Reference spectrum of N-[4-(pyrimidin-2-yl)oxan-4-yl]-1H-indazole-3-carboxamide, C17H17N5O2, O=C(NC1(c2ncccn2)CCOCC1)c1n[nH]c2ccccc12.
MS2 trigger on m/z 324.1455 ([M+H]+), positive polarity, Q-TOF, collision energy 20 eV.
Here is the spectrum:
above 30% of base peak: [133.077 [C8H9N2+],163.087 [C9H11N2O+]]
5-30%: [145.040 [C8H5N2O+],162.067 [C8H8N3O+],324.146 [C17H18N5O2+]]
